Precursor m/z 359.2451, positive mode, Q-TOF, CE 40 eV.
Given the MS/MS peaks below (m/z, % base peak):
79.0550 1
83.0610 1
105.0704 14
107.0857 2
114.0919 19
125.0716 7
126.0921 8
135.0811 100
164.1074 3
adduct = [M+H]+
formula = C20H30N4O2
smiles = c1(C)ccc(OC)c(CNCC2OCCN(CC)C2c2nccn2C)c1
